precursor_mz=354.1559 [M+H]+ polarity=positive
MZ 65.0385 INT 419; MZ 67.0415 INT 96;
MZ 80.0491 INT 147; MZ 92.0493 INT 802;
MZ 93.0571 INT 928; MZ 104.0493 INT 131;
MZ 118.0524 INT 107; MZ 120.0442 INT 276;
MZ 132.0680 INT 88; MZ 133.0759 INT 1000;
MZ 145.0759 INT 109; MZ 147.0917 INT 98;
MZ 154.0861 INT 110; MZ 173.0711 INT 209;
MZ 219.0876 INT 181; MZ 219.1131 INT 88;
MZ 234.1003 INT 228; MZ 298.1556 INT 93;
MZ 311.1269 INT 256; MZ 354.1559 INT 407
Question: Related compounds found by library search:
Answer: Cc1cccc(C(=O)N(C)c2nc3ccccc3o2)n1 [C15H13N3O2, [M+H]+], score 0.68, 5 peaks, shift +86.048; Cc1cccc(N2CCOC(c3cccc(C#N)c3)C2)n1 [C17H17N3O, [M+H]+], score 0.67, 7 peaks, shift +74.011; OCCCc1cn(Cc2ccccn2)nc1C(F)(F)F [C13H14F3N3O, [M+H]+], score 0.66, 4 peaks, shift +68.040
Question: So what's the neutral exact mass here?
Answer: 353.1488
Question: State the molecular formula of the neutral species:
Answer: C18H19N5O3
Question: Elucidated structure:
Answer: COc1cc(NC(=O)c2nnn(Cc3ccncc3)c2C)cc(OC)c1
Question: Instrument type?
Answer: Orbitrap ID-X, MSn scans merged into one pseudo-MS2
Question: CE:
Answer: stepped or merged NCE 20/30/40/60
